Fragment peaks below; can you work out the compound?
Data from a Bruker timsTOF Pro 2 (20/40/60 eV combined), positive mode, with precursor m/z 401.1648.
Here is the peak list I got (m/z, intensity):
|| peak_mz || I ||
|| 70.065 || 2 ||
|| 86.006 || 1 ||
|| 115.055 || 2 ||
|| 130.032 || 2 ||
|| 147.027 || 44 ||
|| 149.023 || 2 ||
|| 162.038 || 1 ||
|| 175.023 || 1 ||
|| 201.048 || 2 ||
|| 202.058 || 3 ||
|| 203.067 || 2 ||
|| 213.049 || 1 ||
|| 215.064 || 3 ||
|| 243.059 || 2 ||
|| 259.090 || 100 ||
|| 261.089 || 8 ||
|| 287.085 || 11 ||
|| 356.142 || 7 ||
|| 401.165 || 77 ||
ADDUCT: [M+H]+
NEUTRAL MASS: 400.1569
PRECURSOR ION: C20H25N4O3S+
FRAGMENTS: 356.142 C19H22N3O2S+; 287.085 C15H15N2O2S+; 259.090 C14H15N2OS+; 215.064 C12H11N2S+
NEUTRAL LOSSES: CH3NO (formamide (or NH3 + CO)) to 356.142
FORMULA: C20H24N4O3S
RDBE: 11
GROUPS: amide; aniline nitrogen; benzene ring; morpholine; pyrrolidine; thiazole
SMILES: NC(=O)C1CCCN1C(=O)Cc1sc(N2CCOCC2)nc1-c1ccccc1
NAME: (2S)-1-{2-[2-(morpholin-4-yl)-4-phenyl-1,3-thiazol-5-yl]acetyl}pyrrolidine-2-carboxamide
